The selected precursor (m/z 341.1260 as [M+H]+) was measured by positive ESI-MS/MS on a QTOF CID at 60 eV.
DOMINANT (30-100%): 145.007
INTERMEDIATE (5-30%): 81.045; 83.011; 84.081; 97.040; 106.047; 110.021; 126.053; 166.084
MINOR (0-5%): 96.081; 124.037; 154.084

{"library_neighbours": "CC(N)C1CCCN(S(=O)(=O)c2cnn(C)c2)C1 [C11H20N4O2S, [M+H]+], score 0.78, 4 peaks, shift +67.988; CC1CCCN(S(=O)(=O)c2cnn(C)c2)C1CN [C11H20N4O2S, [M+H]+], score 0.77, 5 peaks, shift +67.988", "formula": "C12H19F3N4O2S", "fragments": "166.084 C7H11F3N+; 145.007 C4H5N2O2S+; 110.021 C3H3F3N+", "groups": "tertiary amine, sulfonamide, piperazine, pyrazole, trifluoromethyl", "name": "2,2-dimethyl-1-[(1-methyl-1H-pyrazol-4-yl)sulfonyl]-4-(2,2,2-trifluoroethyl)piperazine", "smiles": "Cn1cc(S(=O)(=O)N2CCN(CC(F)(F)F)CC2(C)C)cn1"}
